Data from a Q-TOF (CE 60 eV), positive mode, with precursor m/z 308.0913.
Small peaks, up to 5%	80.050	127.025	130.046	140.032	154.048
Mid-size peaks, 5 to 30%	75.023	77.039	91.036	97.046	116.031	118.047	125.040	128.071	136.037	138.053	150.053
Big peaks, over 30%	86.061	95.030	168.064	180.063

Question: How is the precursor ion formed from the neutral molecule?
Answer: [M+H]+
Question: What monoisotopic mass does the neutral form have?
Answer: 307.0832
Question: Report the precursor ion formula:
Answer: C13H14F4NO3+
Question: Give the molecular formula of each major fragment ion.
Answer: 180.063 C7H9F3NO+, 95.030 C6H4F+, 86.061 C4H8NO+
Question: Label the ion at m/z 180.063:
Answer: C7H9F3NO+
Question: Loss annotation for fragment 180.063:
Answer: C6H5FO2
Question: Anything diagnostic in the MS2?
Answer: 77.039 = phenyl
Question: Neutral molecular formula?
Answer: C13H13F4NO3
Question: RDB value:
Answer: 6
Question: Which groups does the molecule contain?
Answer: amide, alcohol, benzene ring, pyrrolidine, trifluoromethyl, aryl fluoride
Question: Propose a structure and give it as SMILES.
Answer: O=C(COc1ccccc1F)N1CCC(O)(C(F)(F)F)C1
